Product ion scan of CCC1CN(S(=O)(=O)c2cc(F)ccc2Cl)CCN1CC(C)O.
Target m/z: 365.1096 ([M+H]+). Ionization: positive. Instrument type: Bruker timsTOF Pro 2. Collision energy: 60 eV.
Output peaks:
mz,intensity,formula
70.0651,53,C4H8N+
72.0809,122,C4H10N+
82.0656,49,C5H8N+
83.0606,105,
84.0686,201,C4H8N2+
84.0814,251,C5H10N+
85.0763,92,C4H9N2+
96.0816,64,C6H10N+
97.0765,47,C5H9N2+
98.0844,626,C5H10N2+
98.0969,299,C6H12N+
99.0918,297,C5H11N2+
110.0839,44,C6H10N2+
111.0915,44,C6H11N2+
125.1080,343,C7H13N2+
127.1237,999,C7H15N2+
128.1078,75,C7H14NO+
128.9907,225,C6H3ClF+
143.1182,150,C7H15N2O+
156.9974,50,
